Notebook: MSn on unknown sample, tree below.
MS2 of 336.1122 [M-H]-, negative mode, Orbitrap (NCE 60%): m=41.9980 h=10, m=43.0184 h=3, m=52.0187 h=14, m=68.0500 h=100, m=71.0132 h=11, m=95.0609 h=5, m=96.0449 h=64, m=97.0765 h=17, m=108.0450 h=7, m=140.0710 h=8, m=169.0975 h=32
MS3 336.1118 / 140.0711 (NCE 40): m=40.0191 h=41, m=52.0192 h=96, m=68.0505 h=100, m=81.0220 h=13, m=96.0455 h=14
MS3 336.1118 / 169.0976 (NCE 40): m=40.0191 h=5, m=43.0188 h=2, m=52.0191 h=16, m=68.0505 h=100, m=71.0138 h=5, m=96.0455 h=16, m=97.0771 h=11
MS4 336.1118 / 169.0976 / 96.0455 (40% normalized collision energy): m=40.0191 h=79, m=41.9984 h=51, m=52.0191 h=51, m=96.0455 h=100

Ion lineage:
C16H19ClN3O3-, minus C9H9ClN2O gives C7H10NO2-
C16H19ClN3O3-, minus C8H6ClNO gives C8H13N2O2-, minus C3H7NO gives C5H6NO-
What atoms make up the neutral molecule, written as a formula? C16H20ClN3O3. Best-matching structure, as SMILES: CC1OC2(CCN(C(=O)NCc3ccccc3Cl)CC2)NC1=O.
